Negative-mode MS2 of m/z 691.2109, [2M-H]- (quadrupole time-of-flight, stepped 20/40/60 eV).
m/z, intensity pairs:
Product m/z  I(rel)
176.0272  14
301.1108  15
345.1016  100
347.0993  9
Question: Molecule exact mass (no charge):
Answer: 346.1084
Question: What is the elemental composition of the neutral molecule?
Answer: C18H19ClN2O3
Question: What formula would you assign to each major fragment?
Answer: 345.1016 C18H18ClN2O3-; 301.1108 C17H18ClN2O-; 176.0272 C10H7ClN-
Question: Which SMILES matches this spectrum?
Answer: Cc1ccc2cc(Cl)cc(C(=O)N3CC(C(=O)O)CCC3C)c2n1
